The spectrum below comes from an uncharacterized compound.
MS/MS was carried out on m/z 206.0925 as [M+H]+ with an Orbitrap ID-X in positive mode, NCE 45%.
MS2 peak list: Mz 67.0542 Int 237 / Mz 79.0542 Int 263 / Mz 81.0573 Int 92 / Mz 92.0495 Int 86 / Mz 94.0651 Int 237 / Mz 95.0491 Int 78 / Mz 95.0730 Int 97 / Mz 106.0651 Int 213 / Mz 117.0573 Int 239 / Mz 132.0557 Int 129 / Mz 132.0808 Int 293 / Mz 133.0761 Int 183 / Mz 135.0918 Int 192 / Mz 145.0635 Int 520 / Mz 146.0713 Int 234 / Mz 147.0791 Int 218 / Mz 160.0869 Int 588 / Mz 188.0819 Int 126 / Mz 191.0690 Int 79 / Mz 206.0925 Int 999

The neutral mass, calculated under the [M+H]+ assumption, is 206.0925 - 1.0073 = 205.0852 Da.
Against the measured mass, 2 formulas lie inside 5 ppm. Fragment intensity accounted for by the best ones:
C10H11N3O2 +0.5 ppm, 100%
C5H12ClN7 +4.6 ppm, 8%
m/z 160.0869 -> C9H10N3+ (from C10H11N3O2); no match within C5H12ClN7.
Fragment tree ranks C10H11N3O2 first (+0.5 ppm, RDBE 7).
Going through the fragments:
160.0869 C9H10N3+, loss of formic acid (or H2O + CO) (CH2O2)
147.0791 C8H9N3+, loss of C2H3O2
146.0713 C8H8N3+, loss of C2H4O2
145.0635 C8H7N3+, loss of C2H5O2
132.0557 C7H6N3+, loss of C3H6O2
Result: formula C10H11N3O2, SMILES n1ccc(C(C)C)n2nc(C(=O)O)cc12
